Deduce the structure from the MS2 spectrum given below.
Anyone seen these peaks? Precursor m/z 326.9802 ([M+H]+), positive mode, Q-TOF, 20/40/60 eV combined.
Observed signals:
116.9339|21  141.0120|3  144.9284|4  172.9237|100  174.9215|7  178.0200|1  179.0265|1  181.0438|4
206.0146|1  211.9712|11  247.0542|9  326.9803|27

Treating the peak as [M+H]+ leaves a neutral of 326.9802 - 1.0073 = 325.9729 Da.
Elemental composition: C12H11BrN2O2S, +1.4 ppm, RDBE 8.
Breaking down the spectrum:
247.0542 C12H11N2O2S+, loss of hydrogen bromide (BrH)
211.9712 C8H7BrNO+, loss of C4H5NOS
181.0438 C8H9N2OS+, loss of C4H3BrO
172.9237 C5H2BrO2+, loss of C7H10N2S
144.9284 C4H2BrO+, loss of C8H10N2OS
141.0120 C5H5N2OS+, loss of C7H7BrO
116.9339 C3H2Br+, loss of C9H10N2O2S
Substructures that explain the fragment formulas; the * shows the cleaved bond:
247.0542 *c1ccc(C(=O)N(c2nc(C)cs2)C2CC2)o1
181.0438 *C(=O)N(c1nc(C)cs1)C1CC1
172.9237 *C(=O)c1ccc(Br)o1
144.9284 *c1ccc(Br)o1
Formula C12H11BrN2O2S - structure Cc1csc(N(C(=O)c2ccc(Br)o2)C2CC2)n1.
Some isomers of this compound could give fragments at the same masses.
